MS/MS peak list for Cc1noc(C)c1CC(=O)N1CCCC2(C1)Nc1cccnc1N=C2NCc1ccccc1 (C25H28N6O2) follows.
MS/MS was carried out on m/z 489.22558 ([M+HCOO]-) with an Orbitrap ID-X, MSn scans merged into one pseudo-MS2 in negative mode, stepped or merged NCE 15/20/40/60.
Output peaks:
108.05672  3
118.04111  11
131.04899  4
132.05682  11
144.05676  4
170.07235  5
171.06758  7
172.06283  2
199.09870  22
201.11443  49
306.17201  100
443.21963  7
